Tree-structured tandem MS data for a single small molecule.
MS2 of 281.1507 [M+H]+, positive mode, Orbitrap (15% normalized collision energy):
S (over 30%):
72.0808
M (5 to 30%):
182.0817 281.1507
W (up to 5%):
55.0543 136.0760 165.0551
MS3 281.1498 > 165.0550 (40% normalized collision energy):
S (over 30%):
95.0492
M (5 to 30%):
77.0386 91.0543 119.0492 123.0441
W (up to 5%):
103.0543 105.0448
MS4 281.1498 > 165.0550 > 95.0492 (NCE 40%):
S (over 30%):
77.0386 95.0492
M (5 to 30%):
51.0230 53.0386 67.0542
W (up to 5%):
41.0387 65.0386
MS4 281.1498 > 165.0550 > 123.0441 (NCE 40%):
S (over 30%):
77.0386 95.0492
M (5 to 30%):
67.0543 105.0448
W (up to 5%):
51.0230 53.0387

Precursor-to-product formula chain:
C14H21N2O4+ -(C5H12N2O)-> C9H9O3+ -(C3H2O2)-> C6H7O+
C14H21N2O4+ -(C5H12N2O)-> C9H9O3+ -(C2H2O)-> C7H7O2+
Formula: C14H20N2O4
Smiles: CC(C)C(N)C(=O)NC(Cc1ccc(O)cc1)C(=O)O
Name: Val-Tyr
